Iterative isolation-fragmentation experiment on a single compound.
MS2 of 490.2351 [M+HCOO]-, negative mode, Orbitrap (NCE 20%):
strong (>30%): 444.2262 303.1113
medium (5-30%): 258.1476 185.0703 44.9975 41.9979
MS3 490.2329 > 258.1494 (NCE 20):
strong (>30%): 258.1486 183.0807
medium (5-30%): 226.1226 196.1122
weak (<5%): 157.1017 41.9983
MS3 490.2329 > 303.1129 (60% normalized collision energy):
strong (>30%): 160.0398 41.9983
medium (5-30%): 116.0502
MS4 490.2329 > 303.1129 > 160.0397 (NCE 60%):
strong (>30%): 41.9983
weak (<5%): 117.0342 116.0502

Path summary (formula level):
C28H32N3O5- -(C12H12N2O3)-> C16H20NO2-
C28H32N3O5- -(C9H17NO3)-> C19H15N2O2- -(C10H9N)-> C9H6NO2-
1. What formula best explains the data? C27H31N3O3
2. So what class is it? Organoheterocyclic compounds > Isoquinolines and derivatives > Isoquinolones and derivatives
3. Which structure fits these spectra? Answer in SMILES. c1cccc2c1C(C(=O)NCCc1c[nH]c3ccccc13)C1(CCCC1)N(CCOC)C2=O
